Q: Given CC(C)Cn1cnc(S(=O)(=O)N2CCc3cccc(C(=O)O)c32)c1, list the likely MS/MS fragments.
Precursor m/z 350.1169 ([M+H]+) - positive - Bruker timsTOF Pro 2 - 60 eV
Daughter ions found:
- abundant [above 30% of base peak]: 90.047 [C7H6+] 117.058 [C8H7N+] 144.045 [C9H6NO+] 145.053 [C9H7NO+]
- less abundant [5-30%]: 89.039 [C7H5+] 95.025 116.050 [C8H6N+] 118.042
